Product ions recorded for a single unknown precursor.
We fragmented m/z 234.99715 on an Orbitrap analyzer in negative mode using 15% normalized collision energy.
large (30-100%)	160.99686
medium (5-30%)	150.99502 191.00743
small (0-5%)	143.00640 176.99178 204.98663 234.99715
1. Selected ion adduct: [M-H]-
2. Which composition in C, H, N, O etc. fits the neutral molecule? C9H7ClF2O3
3. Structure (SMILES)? FC(F)(C(=O)O)c1cc(Cl)ccc1OC
4. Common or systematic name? 2-(5-chloro-2-methoxyphenyl)-2,2-difluoroacetic acid
